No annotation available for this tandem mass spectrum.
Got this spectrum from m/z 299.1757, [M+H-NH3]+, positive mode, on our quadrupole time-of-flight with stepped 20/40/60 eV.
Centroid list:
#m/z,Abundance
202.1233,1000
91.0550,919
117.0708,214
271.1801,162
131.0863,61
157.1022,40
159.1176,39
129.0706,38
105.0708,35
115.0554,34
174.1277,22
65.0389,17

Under [M+H-NH3]+, neutral M equals 299.1757 + 16.0193 = 315.1950 Da.
There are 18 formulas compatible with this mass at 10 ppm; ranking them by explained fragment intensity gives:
C18H25N3O2 +0.9 ppm, 100%
C11H22FN9O +5.8 ppm, 100%
C14H21N9 +9.5 ppm, 94%
C11H25N9S -1.2 ppm, 90%
C8H23F2N9O2 +2.2 ppm, 62%
Result: C18H25N3O2 (+0.9 ppm, RDBE 8). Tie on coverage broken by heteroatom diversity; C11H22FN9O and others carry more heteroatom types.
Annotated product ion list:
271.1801 C17H23N2O+, loss of carbon monoxide (CO)
202.1233 C13H16NO+, loss of C5H7NO
159.1176 C12H15+, loss of C6H8N2O2
157.1022 C12H13+, loss of C6H10N2O2
131.0863 C10H11+, loss of C8H12N2O2
117.0708 C9H9+, loss of C9H14N2O2
91.0550 C7H7+, loss of C11H16N2O2; benzyl/tropylium
Substructures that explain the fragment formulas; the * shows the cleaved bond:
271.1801 *C1CCCN1C(=O)N1CCC(Cc2ccccc2)CC1
202.1233 *C(=O)N1CCC(Cc2ccccc2)CC1
159.1176 *CCC(CC*)Cc1ccccc1
157.1022 *CCC(CC*)Cc1ccccc1
The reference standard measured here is (2R)-1-(4-benzylpiperidine-1-carbonyl)pyrrolidine-2-carboxamide, C18H25N3O2, NC(=O)C1CCCN1C(=O)N1CCC(Cc2ccccc2)CC1.
